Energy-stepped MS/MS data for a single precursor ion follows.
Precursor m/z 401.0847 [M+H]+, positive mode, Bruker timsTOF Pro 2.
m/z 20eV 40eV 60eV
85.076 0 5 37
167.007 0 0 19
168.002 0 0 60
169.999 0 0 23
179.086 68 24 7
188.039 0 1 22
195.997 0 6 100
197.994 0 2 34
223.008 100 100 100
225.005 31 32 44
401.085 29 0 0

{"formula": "C16H18ClFN4O3S", "smiles": "CC1CN(C(=O)c2c[nH]nc2-c2ccc(F)c(Cl)c2)CCN1S(C)(=O)=O"}
